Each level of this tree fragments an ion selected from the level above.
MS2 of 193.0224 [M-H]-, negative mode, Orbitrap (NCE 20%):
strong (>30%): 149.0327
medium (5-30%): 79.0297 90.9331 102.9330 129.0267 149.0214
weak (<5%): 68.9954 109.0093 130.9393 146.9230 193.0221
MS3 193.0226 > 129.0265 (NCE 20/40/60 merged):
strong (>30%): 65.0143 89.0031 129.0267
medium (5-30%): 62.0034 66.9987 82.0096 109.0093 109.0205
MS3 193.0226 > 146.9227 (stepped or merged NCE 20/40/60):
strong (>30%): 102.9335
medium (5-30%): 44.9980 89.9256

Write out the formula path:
C6H4F3N2O2- -(CHFO2)-> C5H3F2N2-
{"formula": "C6H5F3N2O2", "smiles": "Cn1ncc(C(=O)O)c1C(F)(F)F"}
